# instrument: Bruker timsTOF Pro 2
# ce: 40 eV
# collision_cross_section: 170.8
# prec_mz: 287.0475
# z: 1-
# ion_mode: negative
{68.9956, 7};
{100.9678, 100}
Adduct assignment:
[M-H]-
Candidate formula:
C12H11F3N2OS
Proposed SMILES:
O=C(NC1CC=CC1)c1cccnc1SC(F)(F)F
Compound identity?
N-(cyclopent-3-en-1-yl)-2-[(trifluoromethyl)sulfanyl]pyridine-3-carboxamide
